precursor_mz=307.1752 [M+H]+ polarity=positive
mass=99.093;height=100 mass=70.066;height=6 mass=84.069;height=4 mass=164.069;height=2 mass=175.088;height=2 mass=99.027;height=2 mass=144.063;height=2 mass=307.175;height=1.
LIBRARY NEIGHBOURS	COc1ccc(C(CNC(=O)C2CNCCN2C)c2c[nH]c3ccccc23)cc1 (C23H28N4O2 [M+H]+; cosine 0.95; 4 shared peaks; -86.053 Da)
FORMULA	C13H21F3N4O
PRECURSOR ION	C13H22F3N4O+
SMILES	O=C(CN1CCNCC1)NCC12CNCC1(C(F)(F)F)C2
INSTRUMENT	Bruker timsTOF Pro 2
COLLISION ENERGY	40 eV
